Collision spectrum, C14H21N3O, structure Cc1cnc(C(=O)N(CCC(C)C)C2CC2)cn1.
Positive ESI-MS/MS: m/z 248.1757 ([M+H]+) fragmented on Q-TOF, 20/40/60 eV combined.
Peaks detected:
#mass/charge|Intensity|ion
93.045|1000|C5H5N2+
111.056|65|
121.041|485|C6H5N2O+
133.077|35|
151.088|114|
160.088|22|C9H10N3+
163.087|44|
164.120|21|C9H14N3+
178.098|72|C9H12N3O+
180.115|26|
192.114|201|C10H14N3O+
220.182|95|C13H22N3+
248.177|384|C14H22N3O+
CCS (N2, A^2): 159.0
